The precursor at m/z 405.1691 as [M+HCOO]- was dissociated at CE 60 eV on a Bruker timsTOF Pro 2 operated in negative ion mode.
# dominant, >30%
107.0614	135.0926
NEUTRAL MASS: 360.1717
FORMULA: C19H25ClN4O
FRAGMENTS: 135.0926 C8H11N2-; 107.0614 C6H7N2-
GROUPS: amide; tertiary amine; benzene ring; pyrazole; aryl chloride
SMILES: CN(C)C(CNC(=O)Cc1n[nH]c2c1CCCC2)c1ccccc1Cl
NAME: N-[2-(2-chlorophenyl)-2-(dimethylamino)ethyl]-2-(4,5,6,7-tetrahydro-1H-indazol-3-yl)acetamide
